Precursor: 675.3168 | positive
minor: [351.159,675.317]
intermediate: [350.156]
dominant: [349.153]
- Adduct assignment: [2M+Na]+
- Neutral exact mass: 326.1630
- Composition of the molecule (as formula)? C19H22N2O3
- Precursor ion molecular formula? C38H44N4NaO6+
- Which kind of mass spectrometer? Bruker timsTOF Pro 2
- Energy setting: 20/40/60 eV combined
- CCS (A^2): 253.3
